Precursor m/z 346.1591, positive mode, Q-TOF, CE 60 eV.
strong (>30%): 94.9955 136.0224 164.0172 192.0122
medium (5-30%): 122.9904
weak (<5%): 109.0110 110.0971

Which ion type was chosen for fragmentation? [M+H]+. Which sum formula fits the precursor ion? C18H24N3O2S+. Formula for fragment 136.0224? C7H6NS+. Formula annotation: C18H23N3O2S. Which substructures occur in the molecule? amide, tertiary amine, piperidine, pyrrolidine, furan, thiazole. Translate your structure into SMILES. Cc1nc(-c2cc(C(=O)N3CCC4(CCN(C)CC4)C3)co2)cs1. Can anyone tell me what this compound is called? 8-methyl-2-[5-(2-methyl-1,3-thiazol-4-yl)furan-3-carbonyl]-2,8-diazaspiro[4.5]decane.
